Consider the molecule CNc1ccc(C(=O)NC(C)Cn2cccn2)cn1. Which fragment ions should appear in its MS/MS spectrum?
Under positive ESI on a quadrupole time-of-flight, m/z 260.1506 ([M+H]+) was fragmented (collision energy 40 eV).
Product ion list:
80.050,0.31 107.061,0.16 135.056,1.00 192.114,0.04.
